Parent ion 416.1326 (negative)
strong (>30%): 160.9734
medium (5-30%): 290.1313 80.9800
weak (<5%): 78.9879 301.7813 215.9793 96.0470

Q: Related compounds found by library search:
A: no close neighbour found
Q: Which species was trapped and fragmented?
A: [M+HCOO]-
Q: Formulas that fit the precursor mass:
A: C16H25N3O3S2 (+1.8 ppm), C10H26N7O2PS2 (+4.6 ppm), C11H23F2N7OS2 (-8.0 ppm), C14H24F3N3OS2 (+8.4 ppm); 88 CHNOPSFCl formulas within 10 ppm
Q: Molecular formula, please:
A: C16H25N3O3S2
Q: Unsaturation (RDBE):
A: 6
Q: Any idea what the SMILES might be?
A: CC1C(N2CCCC2)CCN1C(=O)NCc1ccc(S(C)(=O)=O)s1
Q: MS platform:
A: Bruker timsTOF Pro 2
Q: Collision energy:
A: 40 eV
Q: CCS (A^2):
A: 201.6
